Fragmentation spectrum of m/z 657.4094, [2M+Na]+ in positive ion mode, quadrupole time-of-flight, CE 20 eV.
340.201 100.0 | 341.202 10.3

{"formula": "C18H27N3O2", "precursor_ion": "C36H54N6NaO4+", "fragments": "340.201 C18H27N3NaO2+"}
